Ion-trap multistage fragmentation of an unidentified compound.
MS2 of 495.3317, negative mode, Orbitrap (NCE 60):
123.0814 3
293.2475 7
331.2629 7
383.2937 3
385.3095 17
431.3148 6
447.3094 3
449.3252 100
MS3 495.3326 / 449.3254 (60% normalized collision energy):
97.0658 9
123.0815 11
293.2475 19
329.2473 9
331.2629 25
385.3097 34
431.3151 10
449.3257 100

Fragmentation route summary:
C28H47O7-, minus CH2O2 gives C27H45O5-
adduct	[M+HCOO]-
formula	C27H46O5
class	Steroids and steroid derivatives / Bile acids, alcohols and derivatives
smiles	CCC1C(O)C2C(CC(O)C3(C)C(C(C)CC(C)C(=O)O)CCC23)C2(C)CCC(O)CC12
